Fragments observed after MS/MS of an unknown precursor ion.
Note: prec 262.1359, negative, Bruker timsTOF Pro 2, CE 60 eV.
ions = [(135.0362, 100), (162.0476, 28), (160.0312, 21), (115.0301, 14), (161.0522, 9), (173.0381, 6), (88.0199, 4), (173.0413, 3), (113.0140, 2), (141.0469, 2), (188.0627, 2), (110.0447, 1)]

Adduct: [M-H]-
Formula: C14H18FN3O
Smiles: CC(C)C(CCO)Nc1ncnc2ccc(F)cc12
